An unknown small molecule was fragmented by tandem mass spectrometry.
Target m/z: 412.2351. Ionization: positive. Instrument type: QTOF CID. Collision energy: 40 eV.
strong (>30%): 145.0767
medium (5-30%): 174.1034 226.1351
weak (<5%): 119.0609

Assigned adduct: [M+H]+. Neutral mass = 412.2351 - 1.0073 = 411.2278 Da.
Of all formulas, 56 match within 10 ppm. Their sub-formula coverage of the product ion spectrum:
C19H30FN5O4 -0.9 ppm, 100%
C22H29N5O3 +1.9 ppm, 100%
C20H34N3O4P -2.1 ppm, 100%
C20H26FN9 -4.1 ppm, 100%
C22H29F4N3 -4.7 ppm, 100%
Spectrum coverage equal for C22H29N5O3 and C20H26FN9. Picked C22H29N5O3, +1.9 ppm, RDBE 11.
Product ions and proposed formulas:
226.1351 C14H16N3+, loss of C8H14N2O3
174.1034 C10H12N3+, loss of C12H18N2O3
145.0767 C9H9N2+, loss of C13H21N3O3
119.0609 C7H7N2+, loss of C15H23N3O3
Fragmentation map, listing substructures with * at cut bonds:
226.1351 *C1(*)CCN(Cc2cn3cc(C)ccc3n2)CC1
145.0767 *Cc1cn2cc(C)ccc2n1
119.0609 *c1ccc2nc(*)cn2c1
The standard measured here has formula C22H29N5O3 and structure N1(Cc2cn3cc(C)ccc3n2)CCC(OCC)(c2nc(C3CCCO3)no2)CC1.
